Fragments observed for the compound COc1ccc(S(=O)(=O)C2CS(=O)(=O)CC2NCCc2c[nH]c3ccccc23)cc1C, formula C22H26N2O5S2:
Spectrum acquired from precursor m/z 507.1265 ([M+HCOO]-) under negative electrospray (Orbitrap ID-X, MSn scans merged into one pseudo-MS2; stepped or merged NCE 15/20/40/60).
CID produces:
strong (>30%): 185.0267 [C8H9O3S-] 185.1073 [C12H13N2-] 63.9621 [O2S-] 121.0654 [C8H9O-]
medium (5-30%): 461.1187 [C22H25N2O5S2-] 106.0420 [C7H6O-] 170.0035 [C7H6O3S-] 122.0368 64.9698 [HO2S-] 107.0497 [C7H7O-] 129.0577 [C9H7N-] 211.0424 [C10H11O3S-]
